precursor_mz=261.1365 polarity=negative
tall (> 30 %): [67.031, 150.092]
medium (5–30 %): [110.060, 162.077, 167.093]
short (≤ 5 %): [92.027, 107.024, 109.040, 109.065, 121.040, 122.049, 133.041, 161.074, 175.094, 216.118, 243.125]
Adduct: [M-H]-
Candidate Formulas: C13H18N4O2 (+3.1 ppm), C11H23N2O3P (-3.3 ppm), C13H26OS2 (+4.8 ppm); 9 CHNOPSFCl formulas within 10 ppm
Formula: C13H18N4O2
Fragments: 167.093 C7H11N4O-; 150.092 C9H12NO-; 67.031 C3H3N2-
Smiles: CC(Cn1cccn1)(NC(=O)C1CC=CC1)C(N)=O
Instrument: Bruker timsTOF Pro 2
Collision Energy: 40 eV
Ccs: 158.6
